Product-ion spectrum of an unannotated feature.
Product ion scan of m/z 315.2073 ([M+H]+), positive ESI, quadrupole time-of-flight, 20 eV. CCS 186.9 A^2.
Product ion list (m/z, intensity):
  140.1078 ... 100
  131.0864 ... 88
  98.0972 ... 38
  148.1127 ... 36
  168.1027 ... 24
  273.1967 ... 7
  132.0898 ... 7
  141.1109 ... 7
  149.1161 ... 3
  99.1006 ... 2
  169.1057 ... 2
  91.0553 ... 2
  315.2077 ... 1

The [M+H]+ assignment implies a neutral mass of 315.2073 - 1.0073 = 314.2000 Da.
Formula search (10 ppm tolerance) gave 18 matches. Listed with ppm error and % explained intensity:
C12H26N8S -0.3 ppm, 60%
C16H27FN2O3 -1.7 ppm, 65%
C19H26N2O2 +1.9 ppm, 95%
C12H23FN8O +6.8 ppm, 86%
C16H30N2O2S -8.8 ppm, 66%
Since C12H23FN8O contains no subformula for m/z 168.1027, and C19H26N2O2 yields C9H14NO2+, the latter is preferred.
Looks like C19H26N2O2 is the answer: fragments fit, +1.9 ppm, RDBE 8.
Fragments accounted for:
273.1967 C17H25N2O+, loss of ketene (C2H2O)
168.1027 C9H14NO2+, loss of C10H13N
148.1127 C10H14N+, loss of C9H13NO2
140.1078 C8H14NO+, loss of C11H13NO
131.0864 C10H11+, loss of C9H16N2O2
98.0972 C6H12N+, loss of C13H15NO2
Fragment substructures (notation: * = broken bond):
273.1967 *NC(CC1CCC1)C(=O)NC1CC(c2ccccc2)C1
168.1027 *C(=O)C(CC1CCC1)NC(C)=O
148.1127 *NC1CC(c2ccccc2)C1
140.1078 *C(CC1CCC1)NC(C)=O
Record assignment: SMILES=CC(=O)NC(CC1CCC1)C(=O)NC1CC(c2ccccc2)C1; formula=C19H26N2O2
